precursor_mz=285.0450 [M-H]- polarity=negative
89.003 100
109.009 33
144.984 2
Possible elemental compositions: C13H10N4O2S (-0.6 ppm), C12H12ClFN2O3 (+0.8 ppm), C13H7F5N2 (-2.3 ppm), C6H13ClFN6O2P (+4.4 ppm); 48 CHNOPSFCl formulas within 10 ppm
Provide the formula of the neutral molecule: C12H12ClFN2O3
Which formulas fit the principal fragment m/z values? 109.009 C6H2FO-; 89.003 C6HO-
Annotation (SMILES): CN1CCC(NC(=O)c2cc(F)cc(Cl)c2O)C1=O
Which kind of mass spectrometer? Bruker timsTOF Pro 2
Collision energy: 60 eV
CCS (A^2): 162.4
